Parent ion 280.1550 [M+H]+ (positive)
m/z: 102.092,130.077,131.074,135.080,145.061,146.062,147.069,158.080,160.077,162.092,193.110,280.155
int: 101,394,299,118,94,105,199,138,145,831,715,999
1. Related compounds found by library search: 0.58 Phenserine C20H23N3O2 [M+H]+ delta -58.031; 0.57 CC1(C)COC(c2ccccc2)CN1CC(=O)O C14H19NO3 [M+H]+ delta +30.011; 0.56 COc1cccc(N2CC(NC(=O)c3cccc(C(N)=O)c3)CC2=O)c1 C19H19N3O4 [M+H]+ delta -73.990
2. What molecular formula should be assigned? C15H21NO4
3. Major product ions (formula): 193.110 C11H15NO2+, 162.092 C10H12NO+, 147.069 C9H9NO+, 131.074 C9H9N+, 130.077 C10H10+
4. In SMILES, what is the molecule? CCC(C(=O)O)N1CCOC(c2cccc(OC)c2)C1
5. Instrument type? Bruker timsTOF Pro 2
6. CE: 20/40/60 eV combined
7. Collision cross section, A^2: 170.1
